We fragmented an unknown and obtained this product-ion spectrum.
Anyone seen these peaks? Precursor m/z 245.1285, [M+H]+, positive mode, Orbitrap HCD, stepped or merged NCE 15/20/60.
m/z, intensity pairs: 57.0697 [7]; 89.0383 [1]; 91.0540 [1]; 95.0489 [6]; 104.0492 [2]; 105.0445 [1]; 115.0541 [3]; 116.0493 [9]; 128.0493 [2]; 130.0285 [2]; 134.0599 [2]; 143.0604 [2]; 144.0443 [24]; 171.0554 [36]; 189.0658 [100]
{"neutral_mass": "244.1212", "fragments": "189.0658 C10H9N2O2+, 171.0554 C10H7N2O+, 57.0697 C4H9+", "diagnostic_ions": "57.0697 = butyl cation", "formula": "C14H16N2O2", "smiles": "CC(C)(C)n1ncc(C(=O)O)c1-c1ccccc1"}
